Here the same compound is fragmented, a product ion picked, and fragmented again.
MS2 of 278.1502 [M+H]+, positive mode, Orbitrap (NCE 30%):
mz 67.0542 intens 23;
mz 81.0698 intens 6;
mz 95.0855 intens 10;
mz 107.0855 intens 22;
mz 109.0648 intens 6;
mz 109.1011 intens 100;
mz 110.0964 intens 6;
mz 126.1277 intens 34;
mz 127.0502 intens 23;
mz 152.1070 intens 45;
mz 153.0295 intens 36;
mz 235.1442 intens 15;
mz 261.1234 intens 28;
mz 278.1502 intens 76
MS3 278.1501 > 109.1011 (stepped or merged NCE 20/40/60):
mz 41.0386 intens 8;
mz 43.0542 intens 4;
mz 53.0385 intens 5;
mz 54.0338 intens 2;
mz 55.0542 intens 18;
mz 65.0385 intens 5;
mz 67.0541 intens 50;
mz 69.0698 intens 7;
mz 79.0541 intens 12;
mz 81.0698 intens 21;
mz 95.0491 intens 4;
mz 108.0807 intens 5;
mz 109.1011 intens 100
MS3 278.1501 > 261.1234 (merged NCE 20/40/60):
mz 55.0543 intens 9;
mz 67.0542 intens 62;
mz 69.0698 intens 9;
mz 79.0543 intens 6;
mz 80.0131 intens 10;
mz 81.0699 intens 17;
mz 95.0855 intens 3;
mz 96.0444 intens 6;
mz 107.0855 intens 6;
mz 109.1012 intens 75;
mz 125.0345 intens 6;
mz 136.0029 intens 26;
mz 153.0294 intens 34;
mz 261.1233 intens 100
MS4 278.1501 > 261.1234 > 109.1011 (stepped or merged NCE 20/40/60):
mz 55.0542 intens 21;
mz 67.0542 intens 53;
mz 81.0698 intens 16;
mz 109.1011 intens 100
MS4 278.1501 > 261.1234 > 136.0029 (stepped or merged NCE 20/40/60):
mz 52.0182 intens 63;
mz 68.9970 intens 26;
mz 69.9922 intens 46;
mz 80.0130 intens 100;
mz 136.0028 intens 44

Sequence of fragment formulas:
C14H20N3O3+ -(C6H7N3O3)-> C8H13+
C14H20N3O3+ -(H3N)-> C14H17N2O3+ -(C6H4N2O3)-> C8H13+
C14H20N3O3+ -(H3N)-> C14H17N2O3+ -(C8H15N)-> C6H2NO3+
1. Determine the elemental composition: C14H19N3O3
2. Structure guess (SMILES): CC1(C)CC2CN(C(=O)Cc3cc(=O)[nH]c(=O)[nH]3)CC21
